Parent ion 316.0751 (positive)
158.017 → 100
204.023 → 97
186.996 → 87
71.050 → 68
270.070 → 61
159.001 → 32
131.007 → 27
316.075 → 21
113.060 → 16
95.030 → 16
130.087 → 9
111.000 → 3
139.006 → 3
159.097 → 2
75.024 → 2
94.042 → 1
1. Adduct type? [M+H]+
2. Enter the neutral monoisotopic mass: 315.0674
3. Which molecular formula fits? C14H15ClFNO4
4. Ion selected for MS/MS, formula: C14H16ClFNO4+
5. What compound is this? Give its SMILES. O=C(CC1CCCO1)NC(C(=O)O)c1ccc(Cl)c(F)c1
6. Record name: 2-(4-chloro-3-fluorophenyl)-2-[2-(oxolan-2-yl)acetamido]acetic acid
7. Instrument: Bruker timsTOF Pro 2
8. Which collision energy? stepped 20/40/60 eV
9. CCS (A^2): 172.8
